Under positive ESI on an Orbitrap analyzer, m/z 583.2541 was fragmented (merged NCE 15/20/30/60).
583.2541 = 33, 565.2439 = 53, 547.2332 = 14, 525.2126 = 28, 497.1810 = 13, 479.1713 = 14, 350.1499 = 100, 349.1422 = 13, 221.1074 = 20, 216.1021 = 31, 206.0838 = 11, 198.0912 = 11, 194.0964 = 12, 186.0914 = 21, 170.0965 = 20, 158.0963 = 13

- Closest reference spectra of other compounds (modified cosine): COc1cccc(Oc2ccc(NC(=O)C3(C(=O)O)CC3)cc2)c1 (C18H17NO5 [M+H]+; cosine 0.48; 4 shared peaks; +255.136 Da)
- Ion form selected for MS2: [M+H]+
- neutral_monoisotopic_mass: 582.2478
- Candidate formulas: C29H38F4N4S2 (-1.0 ppm), C33H34N4O6 (-1.7 ppm), C23H44ClFO13 (+2.4 ppm), C22H44FO14P (+2.7 ppm), C20H36ClFN10O7 (+4.7 ppm); 272 CHNOPSFCl formulas within 5 ppm
- Chemical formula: C33H34N4O6
- Can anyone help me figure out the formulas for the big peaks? 565.2439 C33H33N4O5+; 525.2126 C30H29N4O5+; 350.1499 C20H20N3O3+; 216.1021 C13H14NO2+; 186.0914 C12H12NO+
- Class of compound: Organoheterocyclic compounds > Indoles and derivatives > Pyrroloindoles
- Functional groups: lactam, alcohol, methoxy, aniline nitrogen, benzene ring, indole, piperazine
- Which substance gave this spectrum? Okaramine D
- Annotated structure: COC1C2(O)C(=O)N3C=CC(C)(C)c4[nH]c5ccccc5c4C=C3C(=O)N2C23C(CO)C(C)(C)N2c2ccccc2C13O
- Where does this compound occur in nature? Penicillium simplicissimum
